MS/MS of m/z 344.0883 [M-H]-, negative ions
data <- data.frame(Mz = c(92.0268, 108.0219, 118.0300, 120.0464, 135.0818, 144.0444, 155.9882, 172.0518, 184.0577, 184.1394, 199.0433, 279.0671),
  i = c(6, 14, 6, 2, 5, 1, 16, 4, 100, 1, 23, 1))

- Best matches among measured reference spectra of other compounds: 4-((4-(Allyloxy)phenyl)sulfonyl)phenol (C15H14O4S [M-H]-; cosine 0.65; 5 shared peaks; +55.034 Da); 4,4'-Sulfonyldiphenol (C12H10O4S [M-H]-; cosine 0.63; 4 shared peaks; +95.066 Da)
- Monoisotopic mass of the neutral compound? 345.0959
- Best-fit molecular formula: C14H17F2N3O3S
- Detected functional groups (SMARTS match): sulfonamide; benzene ring; pyrazole
- Putative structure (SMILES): CC(C)Oc1ccc(S(=O)(=O)Nc2cnn(CC(F)F)c2)cc1
- MS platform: Bruker timsTOF Pro 2
- Which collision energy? 40 eV
- Collision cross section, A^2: 181.8
